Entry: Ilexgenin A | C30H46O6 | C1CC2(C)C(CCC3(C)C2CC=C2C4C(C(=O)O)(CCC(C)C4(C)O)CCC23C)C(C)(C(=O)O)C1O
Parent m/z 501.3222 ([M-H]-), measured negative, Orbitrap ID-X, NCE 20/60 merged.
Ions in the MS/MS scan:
# m/z (Th),Abund
71.0499,9
379.2985,10
439.3193,16
501.3204,100
